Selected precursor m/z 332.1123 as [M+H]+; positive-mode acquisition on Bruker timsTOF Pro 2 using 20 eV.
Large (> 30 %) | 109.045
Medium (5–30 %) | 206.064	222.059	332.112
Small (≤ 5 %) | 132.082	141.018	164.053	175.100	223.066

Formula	C18H18FNO2S
Fragments	222.059 C11H12NO2S+, 175.100 C11H13NO+, 109.045 C7H6F+
Diagnostic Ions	109.045 = fluorobenzyl
Rdbe	10
Smiles	O=C(CS(=O)Cc1ccc(F)cc1)N1CCc2ccccc2C1
